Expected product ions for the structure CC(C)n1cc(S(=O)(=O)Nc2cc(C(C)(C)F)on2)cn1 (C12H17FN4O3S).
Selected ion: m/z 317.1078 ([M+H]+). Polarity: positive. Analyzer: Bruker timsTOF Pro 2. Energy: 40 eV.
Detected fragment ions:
>30%	130.992
5-30%	173.039, 83.024 [C3H3N2O+]
<5%	132.987, 125.071 [C6H9N2O+]
